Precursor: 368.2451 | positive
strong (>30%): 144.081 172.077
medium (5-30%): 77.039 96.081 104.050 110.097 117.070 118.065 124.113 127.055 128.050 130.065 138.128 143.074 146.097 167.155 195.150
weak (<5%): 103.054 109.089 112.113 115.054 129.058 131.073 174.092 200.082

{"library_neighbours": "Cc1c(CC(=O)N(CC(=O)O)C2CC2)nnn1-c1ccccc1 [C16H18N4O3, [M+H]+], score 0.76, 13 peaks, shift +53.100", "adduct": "[M+H]+", "neutral_mass": "367.2372", "candidate_formulas": "C18H38FNOS2 (-0.2 ppm), C21H29N5O (+1.7 ppm), C15H31F2N5O3 (-4.6 ppm), C18H35F2NO2S (+5.9 ppm), C15H34ClN5O3 (+7.6 ppm); 23 CHNOPSFCl formulas within 10 ppm", "formula": "C21H29N5O", "rdbe": "10", "smiles": "c1ccc(-n2nnc(CC(=O)N3CCCC4(CCN(C)CC4)C3)c2C)cc1", "instrument": "Bruker timsTOF Pro 2", "collision_energy": "60 eV", "ccs": "196.5"}
